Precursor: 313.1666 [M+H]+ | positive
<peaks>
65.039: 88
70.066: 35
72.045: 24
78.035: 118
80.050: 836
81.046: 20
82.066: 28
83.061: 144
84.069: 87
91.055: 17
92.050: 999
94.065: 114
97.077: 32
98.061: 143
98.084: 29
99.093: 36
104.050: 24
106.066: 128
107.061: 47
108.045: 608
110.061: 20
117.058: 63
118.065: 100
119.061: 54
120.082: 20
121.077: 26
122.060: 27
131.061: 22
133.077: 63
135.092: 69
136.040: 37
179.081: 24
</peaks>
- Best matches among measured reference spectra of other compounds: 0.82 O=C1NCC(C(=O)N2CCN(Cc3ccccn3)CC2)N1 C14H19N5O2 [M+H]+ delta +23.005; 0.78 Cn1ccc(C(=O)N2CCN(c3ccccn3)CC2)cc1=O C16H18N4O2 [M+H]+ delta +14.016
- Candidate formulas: C17H20N4O2 (+2.2 ppm), C12H20F4N4O (+6.4 ppm), C10H17FN10O (+7.2 ppm), C14H26F2O3S (+7.2 ppm), C10H25N4O5P (+9.8 ppm); 31 CHNOPSFCl formulas within 10 ppm
- Anyone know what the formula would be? C17H20N4O2
- Detected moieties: amide, tertiary amine, pyridine, piperazine
- SMILES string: c1(C(=O)N2CCN(Cc3ccccn3)CC2)cc(C2CC2)no1
- Instrument: Bruker timsTOF Pro 2
- Collision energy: 60 eV
- Collision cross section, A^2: 182.3
